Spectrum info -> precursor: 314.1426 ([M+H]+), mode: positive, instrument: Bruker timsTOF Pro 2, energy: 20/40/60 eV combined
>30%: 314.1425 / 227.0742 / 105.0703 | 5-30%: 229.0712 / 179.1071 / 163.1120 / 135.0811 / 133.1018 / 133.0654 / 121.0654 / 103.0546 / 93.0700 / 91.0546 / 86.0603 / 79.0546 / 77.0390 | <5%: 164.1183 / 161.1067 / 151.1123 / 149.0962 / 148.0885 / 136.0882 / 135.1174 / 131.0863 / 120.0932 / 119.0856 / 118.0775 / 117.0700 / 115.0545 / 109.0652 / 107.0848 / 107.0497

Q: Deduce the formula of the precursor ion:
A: C15H24NO4S+
Q: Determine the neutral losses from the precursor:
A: C4H9NO (morpholine) to 227.0742
Q: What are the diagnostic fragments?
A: 91.0546 = benzyl/tropylium; 77.0390 = phenyl
Q: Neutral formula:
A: C15H23NO4S
Q: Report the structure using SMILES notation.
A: C1COCCN1S(=O)(=O)c1cc(C(C)C)c(C)cc1OC
